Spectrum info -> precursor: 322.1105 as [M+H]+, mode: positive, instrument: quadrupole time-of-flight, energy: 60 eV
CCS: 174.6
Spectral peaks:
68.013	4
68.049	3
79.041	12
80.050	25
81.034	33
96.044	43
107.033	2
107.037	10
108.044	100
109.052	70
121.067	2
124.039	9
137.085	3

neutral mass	321.1035
fragments	109.052 C6H7NO+, 108.044 C6H6NO+, 107.037 C6H5NO+, 80.050 C5H6N+, 79.041 C5H5N+
formula	C16H19NO4S
rdbe	8
smiles	CCOc1ccc(NS(=O)(=O)c2cc(C)ccc2OC)cc1
